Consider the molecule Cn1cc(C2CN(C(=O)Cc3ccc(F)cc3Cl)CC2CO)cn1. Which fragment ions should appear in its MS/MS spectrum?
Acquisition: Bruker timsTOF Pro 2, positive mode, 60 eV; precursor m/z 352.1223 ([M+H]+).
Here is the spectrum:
# +++, over 30%
143.0064 [C7H5ClF+]
# ++, 5 to 30%
153.1027 [C8H13N2O+],135.0923,121.0761 [C7H9N2+],107.0292 [C7H4F+],95.0602 [C5H7N2+],94.0650 [C6H8N+],83.0603 [C4H7N2+]
# +, up to 5%
132.0687 [C8H8N2+],123.0800,108.0376 [C7H5F+],106.0657,93.0575 [C6H7N+],82.0651 [C5H8N+],77.0391
CCS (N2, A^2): 181.2
